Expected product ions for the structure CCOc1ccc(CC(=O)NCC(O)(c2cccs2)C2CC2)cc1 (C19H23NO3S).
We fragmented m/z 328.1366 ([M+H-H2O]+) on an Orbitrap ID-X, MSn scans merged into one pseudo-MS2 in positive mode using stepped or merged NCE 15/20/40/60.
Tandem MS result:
166.0685 999
107.0489 344
149.0418 269
97.0105 211
134.0183 119
115.0541 110
135.0803 95
328.1367 85
56.0494 80
105.0697 77
109.0105 71
80.0494 64
65.0385 59
124.0214 45
89.0385 36
125.0292 36
